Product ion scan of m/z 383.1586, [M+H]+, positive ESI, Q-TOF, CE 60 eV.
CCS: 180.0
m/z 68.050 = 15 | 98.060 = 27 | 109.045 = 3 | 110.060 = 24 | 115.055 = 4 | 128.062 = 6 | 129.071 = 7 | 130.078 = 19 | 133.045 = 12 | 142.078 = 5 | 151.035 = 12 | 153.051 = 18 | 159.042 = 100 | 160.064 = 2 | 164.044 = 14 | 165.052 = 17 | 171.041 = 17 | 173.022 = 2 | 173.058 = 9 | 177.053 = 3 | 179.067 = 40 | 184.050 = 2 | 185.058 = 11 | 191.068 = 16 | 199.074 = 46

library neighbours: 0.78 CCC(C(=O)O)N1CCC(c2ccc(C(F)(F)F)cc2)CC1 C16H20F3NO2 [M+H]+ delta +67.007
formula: C19H21F3N2O3
smiles: Cc1noc(C)c1CNC(=O)C1(c2cccc(C(F)(F)F)c2)CCOCC1
